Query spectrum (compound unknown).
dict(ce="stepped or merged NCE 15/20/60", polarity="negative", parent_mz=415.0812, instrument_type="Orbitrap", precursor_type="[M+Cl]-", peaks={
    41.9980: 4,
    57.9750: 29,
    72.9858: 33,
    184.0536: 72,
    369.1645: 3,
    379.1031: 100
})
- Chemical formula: C17H18F2N4O2S
- What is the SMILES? O=C(Nc1nnc(C2CCOCC2)s1)NC1CC1c1c(F)cccc1F
